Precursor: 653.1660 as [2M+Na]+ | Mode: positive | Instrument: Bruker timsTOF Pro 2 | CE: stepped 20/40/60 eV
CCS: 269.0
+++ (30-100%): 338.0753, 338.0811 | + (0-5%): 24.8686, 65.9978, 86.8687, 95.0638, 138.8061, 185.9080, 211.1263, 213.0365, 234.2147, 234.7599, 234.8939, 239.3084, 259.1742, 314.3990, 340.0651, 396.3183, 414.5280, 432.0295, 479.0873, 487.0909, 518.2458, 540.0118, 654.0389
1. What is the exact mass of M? 315.0887
2. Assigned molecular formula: C15H14ClN5O
3. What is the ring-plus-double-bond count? 11
4. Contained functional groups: amide; benzene ring; imidazole; pyrazole; aryl chloride
5. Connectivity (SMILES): n1ccn(C)c1CNC(=O)c1ccn(-c2ccc(Cl)cc2)n1
6. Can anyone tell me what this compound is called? 1-(4-chlorophenyl)-N-[(1-methyl-1H-imidazol-2-yl)methyl]-1H-pyrazole-3-carboxamide
